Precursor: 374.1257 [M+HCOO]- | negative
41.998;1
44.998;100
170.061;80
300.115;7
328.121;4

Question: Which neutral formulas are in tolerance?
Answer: C19H15N5O (-0.5 ppm), C13H20ClF4N3 (-2.1 ppm), C10H21ClFN5O4 (+2.7 ppm); 22 CHNOPSFCl formulas within 5 ppm
Question: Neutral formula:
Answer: C19H15N5O
Question: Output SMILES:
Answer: O=C(NCc1cn(-c2cccnc2)nn1)c1cccc2ccccc12
Question: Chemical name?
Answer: N-{[1-(pyridin-3-yl)-1H-1,2,3-triazol-4-yl]methyl}naphthalene-1-carboxamide
Question: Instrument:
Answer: Orbitrap ID-X
Question: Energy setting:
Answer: NCE 20%
